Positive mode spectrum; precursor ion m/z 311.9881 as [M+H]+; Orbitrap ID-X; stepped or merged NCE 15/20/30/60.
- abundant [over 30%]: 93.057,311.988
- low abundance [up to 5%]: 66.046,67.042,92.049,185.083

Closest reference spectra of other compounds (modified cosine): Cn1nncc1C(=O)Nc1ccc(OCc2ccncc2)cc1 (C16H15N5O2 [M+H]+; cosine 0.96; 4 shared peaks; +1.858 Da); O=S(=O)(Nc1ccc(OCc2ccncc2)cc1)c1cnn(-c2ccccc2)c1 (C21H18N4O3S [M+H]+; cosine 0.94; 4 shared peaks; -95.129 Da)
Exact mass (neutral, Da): 310.9807
Give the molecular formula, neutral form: C12H10INO
What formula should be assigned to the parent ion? C12H11INO+
Candidate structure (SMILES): Ic1ccc(OCc2cccnc2)cc1
Compound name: 3-(4-iodophenoxymethyl)pyridine
